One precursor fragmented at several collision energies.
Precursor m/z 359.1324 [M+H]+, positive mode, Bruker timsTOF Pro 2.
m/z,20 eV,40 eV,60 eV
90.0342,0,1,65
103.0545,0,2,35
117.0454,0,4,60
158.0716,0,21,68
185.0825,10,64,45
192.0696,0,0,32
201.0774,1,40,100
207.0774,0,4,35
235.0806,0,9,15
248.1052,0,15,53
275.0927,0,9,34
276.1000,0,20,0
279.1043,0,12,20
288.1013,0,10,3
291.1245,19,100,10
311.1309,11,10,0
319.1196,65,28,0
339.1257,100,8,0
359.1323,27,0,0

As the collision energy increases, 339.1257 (C18H16FN4O2+) gives way to 201.0774 (C10H9N4O+) as the dominant ion.
Which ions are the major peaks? 339.1257 C18H16FN4O2+; 319.1196 C18H15N4O2+; 291.1245 C17H15N4O+; 279.1043 C16H12FN4+; 235.0806 C11H9F2N4+; 201.0774 C10H9N4O+; 185.0825 C10H9N4+; 158.0716 C9H8N3+
What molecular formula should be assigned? C18H16F2N4O2
Resolved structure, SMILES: N(C(=O)C(F)(F)c1ccc(OC)cc1)c1cccc(-c2n[nH]c(C)n2)c1
